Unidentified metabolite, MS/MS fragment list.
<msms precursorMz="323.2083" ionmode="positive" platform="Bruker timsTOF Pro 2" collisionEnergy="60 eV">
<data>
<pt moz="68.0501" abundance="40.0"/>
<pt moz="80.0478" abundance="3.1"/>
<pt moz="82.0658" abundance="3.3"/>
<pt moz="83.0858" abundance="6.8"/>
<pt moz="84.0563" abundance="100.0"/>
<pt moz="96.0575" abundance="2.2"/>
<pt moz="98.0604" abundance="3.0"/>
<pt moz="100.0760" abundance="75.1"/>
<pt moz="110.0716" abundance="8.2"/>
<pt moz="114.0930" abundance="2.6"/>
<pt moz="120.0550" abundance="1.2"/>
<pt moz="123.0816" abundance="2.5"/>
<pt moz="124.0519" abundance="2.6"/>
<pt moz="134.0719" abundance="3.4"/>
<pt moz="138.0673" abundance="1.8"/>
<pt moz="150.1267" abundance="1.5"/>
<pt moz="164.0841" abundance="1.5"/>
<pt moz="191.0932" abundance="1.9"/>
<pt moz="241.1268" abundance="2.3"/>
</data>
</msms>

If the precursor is [M+H]+, then M = 323.2083 - 1.0073 = 322.2010 Da.
Taking C16H26N4O3 from the 18 candidates at 10 ppm (+1.7 ppm error, RDBE 6).
Working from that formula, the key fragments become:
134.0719 C7H8N3+, loss of C9H19NO3
110.0716 C5H8N3+, loss of C11H19NO3
100.0760 C5H10NO+, loss of C11H17N3O2
84.0563 C3H6N3+, loss of C13H21NO3
83.0858 C6H11+, loss of C10H16N4O3
82.0658 C5H8N+, loss of C11H19N3O3
68.0501 C4H6N+, loss of C12H21N3O3
Likely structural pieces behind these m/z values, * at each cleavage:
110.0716 *CC(*)c1nncn1C
100.0760 *C1CC(OC)CN1*
84.0563 *c1nncn1C
83.0858 *C1CCCCC1
We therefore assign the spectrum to COC1CC(c2nncn2C)N(C(=O)COC2CCCCC2)C1, a compound of formula C16H26N4O3.
